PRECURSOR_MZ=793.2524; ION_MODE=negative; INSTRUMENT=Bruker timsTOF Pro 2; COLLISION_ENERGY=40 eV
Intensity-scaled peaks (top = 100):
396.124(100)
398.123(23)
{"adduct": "[2M-H]-", "formula": "C20H20ClN5O2"}
